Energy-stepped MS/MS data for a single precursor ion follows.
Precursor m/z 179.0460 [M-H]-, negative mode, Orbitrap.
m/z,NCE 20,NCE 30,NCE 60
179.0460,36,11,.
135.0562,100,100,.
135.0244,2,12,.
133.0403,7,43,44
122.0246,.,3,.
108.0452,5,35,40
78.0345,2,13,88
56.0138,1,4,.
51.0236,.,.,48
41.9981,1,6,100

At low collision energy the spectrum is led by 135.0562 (C7H7N2O-); at high energy, 41.9981 (CNO-) takes over.
Question: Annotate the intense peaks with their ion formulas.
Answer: 135.0562 C7H7N2O-, 133.0403 C7H5N2O-, 108.0452 C6H6NO-, 78.0345 C5H4N-, 41.9981 CNO-
Question: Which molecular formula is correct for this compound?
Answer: C8H8N2O3
Question: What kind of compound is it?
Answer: Amino acids, peptides, and analogues
Question: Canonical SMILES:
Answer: O=C(O)CNC(=O)c1cccnc1
Question: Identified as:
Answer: Nicotinuric acid
